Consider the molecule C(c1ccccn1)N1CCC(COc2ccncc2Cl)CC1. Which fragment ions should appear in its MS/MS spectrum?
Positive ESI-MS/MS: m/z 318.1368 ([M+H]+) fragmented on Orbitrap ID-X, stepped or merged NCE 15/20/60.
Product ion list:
+++ over 30%: [189.138]
++ 5 to 30%: [110.060	110.096	239.095]
+ up to 5%: [82.065	92.049	93.057	96.081	121.076	318.136]
